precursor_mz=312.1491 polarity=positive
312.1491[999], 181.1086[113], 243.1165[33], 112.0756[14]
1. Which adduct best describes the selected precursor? [M+H]+
2. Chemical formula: C13H21N5O2S
3. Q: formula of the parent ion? C13H22N5O2S+
4. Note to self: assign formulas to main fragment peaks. 243.1165 C11H19N2O2S+; 181.1086 C8H13N4O+
5. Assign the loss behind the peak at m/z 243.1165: C2H3N3
6. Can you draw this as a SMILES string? O=C(C1CN(CCn2nccn2)CCO1)N1CCSCC1
7. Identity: 2-(thiomorpholine-4-carbonyl)-4-[2-(2H-1,2,3-triazol-2-yl)ethyl]morpholine
8. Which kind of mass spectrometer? Orbitrap ID-X
9. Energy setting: NCE 20
